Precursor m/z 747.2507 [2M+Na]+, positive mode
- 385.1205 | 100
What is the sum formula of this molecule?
C18H22N2O4S
MS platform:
Bruker timsTOF Pro 2
Energy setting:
stepped 20/40/60 eV
Collision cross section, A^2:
270.5
